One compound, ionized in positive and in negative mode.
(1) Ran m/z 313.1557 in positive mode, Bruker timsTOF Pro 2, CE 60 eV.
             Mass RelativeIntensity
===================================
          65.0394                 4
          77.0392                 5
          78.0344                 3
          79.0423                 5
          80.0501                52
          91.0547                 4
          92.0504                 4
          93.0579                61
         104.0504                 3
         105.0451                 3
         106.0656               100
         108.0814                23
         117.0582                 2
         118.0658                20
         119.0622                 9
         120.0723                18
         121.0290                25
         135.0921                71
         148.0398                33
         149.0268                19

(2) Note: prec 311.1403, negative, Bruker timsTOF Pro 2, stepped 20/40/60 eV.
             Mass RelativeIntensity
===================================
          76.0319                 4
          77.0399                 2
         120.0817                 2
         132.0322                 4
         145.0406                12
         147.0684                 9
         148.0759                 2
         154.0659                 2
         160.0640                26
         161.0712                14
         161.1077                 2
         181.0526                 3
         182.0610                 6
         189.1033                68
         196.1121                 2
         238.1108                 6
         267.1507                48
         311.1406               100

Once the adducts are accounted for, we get 312.1484 from 313.1557 as [M+H]+; 312.1476 from 311.1403 as [M-H]-.
formula: C18H20N2O3
fragments: from the [M-H]- precursor, 267.1507 C17H19N2O-, 189.1033 C11H13N2O-, 161.0712 C9H9N2O-, 160.0640 C9H8N2O-, 147.0684 C9H9NO-
smiles: CCC(c1ccncc1)N(CC)C(=O)c1cccc(C(=O)O)c1
name: 3-{ethyl[1-(pyridin-4-yl)propyl]carbamoyl}benzoic acid
